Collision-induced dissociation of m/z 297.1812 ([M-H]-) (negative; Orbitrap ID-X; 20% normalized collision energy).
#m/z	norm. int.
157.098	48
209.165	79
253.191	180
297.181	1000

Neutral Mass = 298.1893
Candidate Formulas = C10H27ClN6O2 (+0.3 ppm), C9H27N6O3P (+0.8 ppm), C8H23FN8O3 (+2.6 ppm), C15H26N2O4 (-2.6 ppm), C14H29F2O2P (+3.9 ppm); 9 CHNOPSFCl formulas within 5 ppm
Formula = C15H26N2O4
Fragments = 253.191 C14H25N2O2-; 209.165 C12H21N2O-; 157.098 C7H13N2O2-
Groups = carboxylic acid; amide; tertiary amine
Smiles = CC1OC(C)C(C(=O)N2CCCN(CC(=O)O)CC2)C1C
